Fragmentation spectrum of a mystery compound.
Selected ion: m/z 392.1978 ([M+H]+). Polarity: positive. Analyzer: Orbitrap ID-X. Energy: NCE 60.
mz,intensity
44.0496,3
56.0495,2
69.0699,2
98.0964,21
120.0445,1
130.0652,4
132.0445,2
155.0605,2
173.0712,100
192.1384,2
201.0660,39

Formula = C23H25N3O3
Smiles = O=C(CCc1nc2ccccc2c(=O)[nH]1)N1CCC(COc2ccccc2)CC1
